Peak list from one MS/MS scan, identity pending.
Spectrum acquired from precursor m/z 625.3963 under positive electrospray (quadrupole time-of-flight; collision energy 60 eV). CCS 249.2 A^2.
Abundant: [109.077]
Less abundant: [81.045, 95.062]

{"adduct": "[2M+H]+", "formula": "C18H24N4O", "smiles": "CCn1nccc1CNCC1CC(=O)N(C)C1c1ccccc1"}
